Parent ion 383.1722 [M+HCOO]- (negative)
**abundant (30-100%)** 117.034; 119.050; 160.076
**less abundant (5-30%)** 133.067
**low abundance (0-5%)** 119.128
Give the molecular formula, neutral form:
C19H22N4O2
Contained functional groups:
urea; benzene ring; furan; pyrazole
Give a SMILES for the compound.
CC(NC(=O)NC1CCCc2c1cnn2C)c1cc2ccccc2o1
MS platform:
Bruker timsTOF Pro 2
Which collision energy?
60 eV
Collision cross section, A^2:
211.8
